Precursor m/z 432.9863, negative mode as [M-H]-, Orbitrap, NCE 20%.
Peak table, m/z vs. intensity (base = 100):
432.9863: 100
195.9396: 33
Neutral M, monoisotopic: 433.9936
Empirical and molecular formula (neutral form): C18H15BrN2O4S
Substructure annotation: amide; methoxy; nitrile; sulfonamide; benzene ring; aryl bromide
Give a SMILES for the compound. O=C(NS(=O)(=O)c1cc(Br)cc(C#N)c1)C1(c2cccc(OC)c2)CC1
